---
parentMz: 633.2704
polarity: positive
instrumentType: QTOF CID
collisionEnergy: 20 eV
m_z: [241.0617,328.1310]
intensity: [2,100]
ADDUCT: [2M+Na]+
FORMULA: C12H23N3O4S
GROUPS: sulfonamide; urea; piperidine; morpholine
SMILES: N(CC1CCCCN1C(=O)N1CCOCC1)S(C)(=O)=O
